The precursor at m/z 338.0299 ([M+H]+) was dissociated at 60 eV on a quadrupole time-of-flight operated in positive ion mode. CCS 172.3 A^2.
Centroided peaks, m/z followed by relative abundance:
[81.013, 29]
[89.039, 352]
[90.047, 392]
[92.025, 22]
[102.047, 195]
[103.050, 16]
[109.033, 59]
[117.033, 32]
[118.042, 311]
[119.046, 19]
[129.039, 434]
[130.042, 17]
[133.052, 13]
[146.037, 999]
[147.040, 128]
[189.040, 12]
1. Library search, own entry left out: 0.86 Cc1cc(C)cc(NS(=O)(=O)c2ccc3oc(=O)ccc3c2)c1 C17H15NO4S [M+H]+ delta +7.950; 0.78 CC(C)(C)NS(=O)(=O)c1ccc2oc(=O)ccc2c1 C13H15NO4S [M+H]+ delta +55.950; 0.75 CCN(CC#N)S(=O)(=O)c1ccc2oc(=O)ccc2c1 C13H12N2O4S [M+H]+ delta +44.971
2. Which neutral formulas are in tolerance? C17H7NO7 (+1.1 ppm), C15H9F2NO4S (+1.7 ppm), C8H17FNO6PS2 (+2.2 ppm), C11H8F4N3O3P (-3.9 ppm), C11H11ClF2N3O3P (+9.4 ppm); 104 CHNOPSFCl formulas within 10 ppm
3. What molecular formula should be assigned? C15H9F2NO4S
4. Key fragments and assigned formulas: 118.042 C8H6O+; 117.033 C8H5O+
5. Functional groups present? aniline nitrogen, sulfonamide, benzene ring, aryl fluoride
6. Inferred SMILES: O=c1ccc2cc(S(=O)(=O)Nc3c(F)cccc3F)ccc2o1
